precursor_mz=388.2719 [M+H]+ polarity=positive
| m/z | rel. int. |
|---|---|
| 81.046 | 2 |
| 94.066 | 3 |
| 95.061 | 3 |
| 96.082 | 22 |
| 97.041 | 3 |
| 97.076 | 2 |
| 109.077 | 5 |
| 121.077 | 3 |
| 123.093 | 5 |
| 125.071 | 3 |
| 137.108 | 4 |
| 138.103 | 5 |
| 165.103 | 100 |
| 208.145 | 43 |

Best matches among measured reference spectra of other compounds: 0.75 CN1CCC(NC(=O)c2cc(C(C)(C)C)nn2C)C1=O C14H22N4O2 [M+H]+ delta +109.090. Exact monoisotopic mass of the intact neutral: 387.2634. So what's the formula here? C21H33N5O2. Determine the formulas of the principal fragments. 208.145 C11H18N3O+; 165.103 C9H13N2O+; 96.082 C6H10N+. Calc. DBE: 8. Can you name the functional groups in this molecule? tertiary amine, piperidine, pyrazole. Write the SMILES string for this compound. CCn1nccc1C1OCCCC1CN1CCC(c2noc(C(C)C)n2)CC1. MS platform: Bruker timsTOF Pro 2. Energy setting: 60 eV. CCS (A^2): 197.6.
